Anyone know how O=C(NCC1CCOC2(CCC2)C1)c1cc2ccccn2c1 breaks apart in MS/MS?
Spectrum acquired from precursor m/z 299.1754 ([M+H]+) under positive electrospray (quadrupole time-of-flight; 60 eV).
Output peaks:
m/e | Relative intensity | Ion
--- | --- | ---
77.038 | 25 | C6H5+
89.039 | 335 | 
91.054 | 21 | C7H7+
116.050 | 999 | C8H6N+
118.065 | 42 | C8H8N+
144.045 | 231 | C9H6NO+
CCS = 171.3
